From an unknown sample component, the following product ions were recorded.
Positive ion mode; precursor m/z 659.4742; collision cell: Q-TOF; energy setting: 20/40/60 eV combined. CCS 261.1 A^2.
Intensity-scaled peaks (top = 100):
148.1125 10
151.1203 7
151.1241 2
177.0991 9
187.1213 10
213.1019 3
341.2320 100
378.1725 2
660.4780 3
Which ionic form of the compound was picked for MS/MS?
[2M+Na]+
Elemental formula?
C18H30N4O
Deduced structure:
Cc1ccc(CNC(=O)NC2CCC(N(C)C)C2)c(N(C)C)c1
